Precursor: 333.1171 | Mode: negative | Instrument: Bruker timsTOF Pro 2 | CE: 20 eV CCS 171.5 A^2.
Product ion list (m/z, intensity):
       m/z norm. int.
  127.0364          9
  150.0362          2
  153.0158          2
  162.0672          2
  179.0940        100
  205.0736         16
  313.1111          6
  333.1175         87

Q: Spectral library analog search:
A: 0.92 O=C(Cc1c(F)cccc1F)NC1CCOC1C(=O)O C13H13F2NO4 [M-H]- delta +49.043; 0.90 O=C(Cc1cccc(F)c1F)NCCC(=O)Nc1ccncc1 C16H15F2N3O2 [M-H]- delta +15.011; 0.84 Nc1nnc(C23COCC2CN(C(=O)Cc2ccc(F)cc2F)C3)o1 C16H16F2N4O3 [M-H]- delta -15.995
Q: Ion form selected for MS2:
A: [M-H]-
Q: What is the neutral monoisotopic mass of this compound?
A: 334.1241
Q: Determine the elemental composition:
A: C16H16F2N4O2
Q: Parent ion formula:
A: C16H15F2N4O2-
Q: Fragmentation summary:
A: 205.0736 C9H9N4O2-, 179.0940 C8H11N4O-, 127.0364 C7H5F2-
Q: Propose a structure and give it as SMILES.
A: C(C(=O)NC1CCN(c2ncc[nH]c2=O)C1)c1cccc(F)c1F
